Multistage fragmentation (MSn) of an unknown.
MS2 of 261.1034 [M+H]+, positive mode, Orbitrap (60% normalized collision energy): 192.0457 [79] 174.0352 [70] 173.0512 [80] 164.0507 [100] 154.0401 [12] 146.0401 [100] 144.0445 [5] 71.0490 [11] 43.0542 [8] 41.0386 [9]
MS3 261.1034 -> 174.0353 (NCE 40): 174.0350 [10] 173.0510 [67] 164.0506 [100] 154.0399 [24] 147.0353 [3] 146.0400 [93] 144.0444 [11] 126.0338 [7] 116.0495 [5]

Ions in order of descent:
C14H14FN2O2+ -(C4H9NO)-> C10H5FNO+
FORMULA: C14H13FN2O2
NAME: 6-fluoro-N-(oxolan-3-yl)quinoline-8-carboxamide
SMILES: O=C(NC1CCOC1)c1cc(F)cc2cccnc12
